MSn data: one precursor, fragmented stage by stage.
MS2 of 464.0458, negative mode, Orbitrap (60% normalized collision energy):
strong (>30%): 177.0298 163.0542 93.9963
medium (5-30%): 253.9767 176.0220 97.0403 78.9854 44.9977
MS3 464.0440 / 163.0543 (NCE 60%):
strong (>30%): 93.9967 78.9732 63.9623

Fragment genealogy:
C17H20Cl2N3O6S-, minus C12H9Cl2NO4 gives C5H11N2O2S-
Give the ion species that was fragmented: [M+HCOO]-
Candidate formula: C16H19Cl2N3O4S
Elucidated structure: C(NC(=O)C=Cc1ccc(Cl)c(Cl)c1)C(=O)N1CCN(S(C)(=O)=O)CC1
